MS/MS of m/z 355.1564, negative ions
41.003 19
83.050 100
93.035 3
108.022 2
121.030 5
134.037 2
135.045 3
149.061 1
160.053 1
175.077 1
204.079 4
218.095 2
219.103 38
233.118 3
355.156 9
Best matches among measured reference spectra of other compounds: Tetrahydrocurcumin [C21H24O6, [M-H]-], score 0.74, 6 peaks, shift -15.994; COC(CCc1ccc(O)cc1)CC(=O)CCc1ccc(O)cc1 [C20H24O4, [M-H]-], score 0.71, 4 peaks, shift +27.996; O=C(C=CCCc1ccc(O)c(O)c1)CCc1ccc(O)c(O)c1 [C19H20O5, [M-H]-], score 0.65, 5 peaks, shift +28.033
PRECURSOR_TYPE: [M-H]-
Which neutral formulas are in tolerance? C12H18F2N10O (+1.0 ppm), C12H29N4O4PS (-2.9 ppm), C21H24O5 (+3.7 ppm), C19H26F2O2S (+4.3 ppm); 31 CHNOPSFCl formulas within 5 ppm
Assigned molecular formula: C21H24O5
To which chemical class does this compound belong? Phenylpropanoids and polyketides / Diarylheptanoids
Please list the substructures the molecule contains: ketone; phenol; methoxy; benzene ring
Compound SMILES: c1(OC)cc(CCC=CC(=O)CCc2ccc(O)c(OC)c2)ccc1O
What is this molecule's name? Gingerenone A
Found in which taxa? Zingiber officinale
Instrument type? Orbitrap ID-X, MSn scans merged into one pseudo-MS2
Which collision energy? NCE 20/30/40/60 merged
